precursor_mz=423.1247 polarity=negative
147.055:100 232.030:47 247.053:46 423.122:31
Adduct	[M-H]-
Formula	C20H20N6O3S
Class	Organoheterocyclic compounds > Azoles > Triazoles
Smiles	COc1cc(OC)cc(-n2nnc(-c3nsc(Nc4ccccc4OC)n3)c2C)c1
Instrument	Orbitrap ID-X
Collision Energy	NCE 20%
